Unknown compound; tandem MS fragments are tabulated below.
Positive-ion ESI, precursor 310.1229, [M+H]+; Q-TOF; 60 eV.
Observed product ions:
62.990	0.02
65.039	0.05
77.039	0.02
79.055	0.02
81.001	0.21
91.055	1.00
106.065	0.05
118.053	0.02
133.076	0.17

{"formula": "C14H19N3O3S", "smiles": "Cc1ccc(-c2noc(NC(C)CCS(C)(=O)=O)n2)cc1"}
